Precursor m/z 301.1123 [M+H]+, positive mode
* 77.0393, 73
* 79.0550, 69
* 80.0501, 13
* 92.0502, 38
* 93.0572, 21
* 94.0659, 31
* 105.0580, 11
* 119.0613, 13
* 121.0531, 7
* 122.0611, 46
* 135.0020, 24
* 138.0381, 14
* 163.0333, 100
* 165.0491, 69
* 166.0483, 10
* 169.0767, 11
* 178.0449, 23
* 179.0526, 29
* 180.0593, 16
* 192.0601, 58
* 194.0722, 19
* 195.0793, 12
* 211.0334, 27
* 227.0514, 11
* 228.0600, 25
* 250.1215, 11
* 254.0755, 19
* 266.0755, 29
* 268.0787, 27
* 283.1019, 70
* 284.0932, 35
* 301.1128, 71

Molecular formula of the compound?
C15H16N4OS
Annotated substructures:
alcohol; pyridine; thiophene; pyrimidine
Structure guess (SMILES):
n1c(CC)nc(NCc2cccc(CO)n2)c2ccsc12
Assigned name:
{6-[({2-ethylthieno[2,3-d]pyrimidin-4-yl}amino)methyl]pyridin-2-yl}methanol
MS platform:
Bruker timsTOF Pro 2
CE:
40 eV
CCS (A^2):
172.5
